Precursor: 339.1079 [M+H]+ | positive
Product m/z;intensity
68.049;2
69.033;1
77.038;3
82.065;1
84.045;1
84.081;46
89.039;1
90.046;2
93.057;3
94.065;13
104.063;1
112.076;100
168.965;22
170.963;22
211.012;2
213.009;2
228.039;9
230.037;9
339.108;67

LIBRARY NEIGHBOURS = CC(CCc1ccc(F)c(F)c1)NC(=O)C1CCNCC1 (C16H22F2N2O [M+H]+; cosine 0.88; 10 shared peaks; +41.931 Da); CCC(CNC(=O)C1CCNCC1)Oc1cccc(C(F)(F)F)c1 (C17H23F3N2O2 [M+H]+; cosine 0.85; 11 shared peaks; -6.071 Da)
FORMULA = C16H23BrN2O
SMILES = CC(C)(CNC(=O)C1CCNCC1)c1ccccc1Br
INSTRUMENT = Bruker timsTOF Pro 2
COLLISION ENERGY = 20/40/60 eV combined
CCS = 171.9
